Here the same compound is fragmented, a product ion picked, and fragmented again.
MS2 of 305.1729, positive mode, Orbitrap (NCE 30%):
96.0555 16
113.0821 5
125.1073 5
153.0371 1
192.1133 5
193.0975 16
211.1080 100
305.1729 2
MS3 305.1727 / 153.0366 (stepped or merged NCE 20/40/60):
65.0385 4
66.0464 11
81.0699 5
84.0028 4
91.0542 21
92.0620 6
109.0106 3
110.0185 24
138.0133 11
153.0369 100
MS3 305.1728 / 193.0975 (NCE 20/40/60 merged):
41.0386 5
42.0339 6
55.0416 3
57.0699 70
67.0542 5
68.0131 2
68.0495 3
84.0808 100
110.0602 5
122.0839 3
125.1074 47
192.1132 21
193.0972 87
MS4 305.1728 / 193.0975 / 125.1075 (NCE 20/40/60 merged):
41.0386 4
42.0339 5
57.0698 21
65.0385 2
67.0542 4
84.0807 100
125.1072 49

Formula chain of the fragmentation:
C14H21N6O2+, minus C4H8N4 gives C10H13N2O2+, minus C3O2 gives C7H13N2+
1. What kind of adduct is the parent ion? [M+H]+
2. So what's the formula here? C14H20N6O2
3. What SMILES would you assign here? Cc1nc(C(C)(C)C)[nH]c(=O)c1C(=O)NC(C)c1ncn[nH]1
